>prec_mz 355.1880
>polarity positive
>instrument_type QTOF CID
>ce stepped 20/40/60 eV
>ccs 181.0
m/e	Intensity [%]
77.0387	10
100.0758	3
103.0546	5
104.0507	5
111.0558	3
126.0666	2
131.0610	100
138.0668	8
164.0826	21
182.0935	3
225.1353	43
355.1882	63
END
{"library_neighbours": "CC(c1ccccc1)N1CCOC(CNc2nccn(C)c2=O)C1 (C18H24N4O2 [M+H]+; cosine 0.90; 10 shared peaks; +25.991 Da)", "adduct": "[M+H]+", "candidate_formulas": "C18H22N6O2 (+0.8 ppm), C20H31ClOS (+6.5 ppm), C19H27FO5 (-10.0 ppm); 51 CHNOPSFCl formulas within 10 ppm", "formula": "C18H22N6O2", "fragments": "225.1353 C10H17N4O2+, 182.0935 C8H12N3O2+, 164.0826 C8H10N3O+, 138.0668 C6H8N3O+, 131.0610 C8H7N2+, 111.0558 C5H7N2O+, 77.0387 C6H5+", "diagnostic_ions": "100.0758 = methylene-morpholinium; 77.0387 = phenyl", "smiles": "Cn1ccnc(NCC2CN(Cc3ccc4cn[nH]c4c3)CCO2)c1=O"}
